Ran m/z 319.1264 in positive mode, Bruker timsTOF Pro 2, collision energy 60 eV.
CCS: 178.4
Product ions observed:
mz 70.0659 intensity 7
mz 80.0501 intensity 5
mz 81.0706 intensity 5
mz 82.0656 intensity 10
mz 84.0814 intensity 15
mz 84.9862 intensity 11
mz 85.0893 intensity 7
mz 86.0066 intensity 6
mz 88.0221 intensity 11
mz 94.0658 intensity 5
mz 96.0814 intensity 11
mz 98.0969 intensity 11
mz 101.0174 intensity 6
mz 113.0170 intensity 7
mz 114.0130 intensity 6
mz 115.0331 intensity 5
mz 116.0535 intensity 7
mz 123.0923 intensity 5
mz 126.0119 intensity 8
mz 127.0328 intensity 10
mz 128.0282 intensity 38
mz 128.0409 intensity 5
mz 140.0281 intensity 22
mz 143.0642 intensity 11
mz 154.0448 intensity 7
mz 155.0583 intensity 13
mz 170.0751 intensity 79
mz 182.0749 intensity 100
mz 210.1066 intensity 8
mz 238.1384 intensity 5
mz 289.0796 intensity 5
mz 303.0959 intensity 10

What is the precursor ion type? [M+H]+
Exact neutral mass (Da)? 318.1184
Which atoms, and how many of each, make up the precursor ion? C12H23N4O2S2+
Note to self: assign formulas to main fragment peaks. 182.0749 C8H12N3S+, 170.0751 C7H12N3S+, 128.0282 C4H6N3S+
Note: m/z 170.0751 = C7H12N3S+
How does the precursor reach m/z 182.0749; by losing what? C4H11NO2S
Diagnostic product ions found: 84.0814 = tetrahydropyridinium (piperidine type)
Formula: C12H22N4O2S2
RDBE: 4
Moieties: aniline nitrogen, sulfonamide, piperidine
Proposed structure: CC(C)(C)c1nsc(N2CCC(CS(N)(=O)=O)CC2)n1
Proposed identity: [1-(3-tert-butyl-1,2,4-thiadiazol-5-yl)piperidin-4-yl]methanesulfonamide
